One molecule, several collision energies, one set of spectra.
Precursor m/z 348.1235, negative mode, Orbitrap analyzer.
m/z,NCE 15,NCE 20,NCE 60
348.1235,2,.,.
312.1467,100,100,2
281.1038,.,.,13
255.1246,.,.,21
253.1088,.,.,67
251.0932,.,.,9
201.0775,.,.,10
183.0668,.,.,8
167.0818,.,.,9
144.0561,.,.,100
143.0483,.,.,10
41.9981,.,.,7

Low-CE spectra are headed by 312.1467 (C16H18N5O2-); high-CE spectra are headed by 144.0561 (C8H6N3-).
1. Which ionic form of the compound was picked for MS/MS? [M+Cl]-
2. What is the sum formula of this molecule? C16H19N5O2
3. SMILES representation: CNC(=O)C1CCCCN1C(=O)c1cccc(-c2ncn[nH]2)c1
